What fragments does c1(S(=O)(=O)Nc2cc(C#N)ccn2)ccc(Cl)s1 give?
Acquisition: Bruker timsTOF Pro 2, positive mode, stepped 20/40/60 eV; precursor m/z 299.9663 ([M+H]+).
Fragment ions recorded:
72.9841/0.44
92.0370/0.40 <C5H4N2+>
104.9563/0.84
116.9563/0.25 <C4H2ClS+>
118.0402/0.42 <C6H4N3+>
132.9511/0.34
180.9182/1.00 <C4H2ClO2S2+>
182.0022/0.32 <C6H4N3O2S+>
233.9891/0.37
299.9672/0.69 <C10H7ClN3O2S2+>
Ion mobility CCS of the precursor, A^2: 164.9
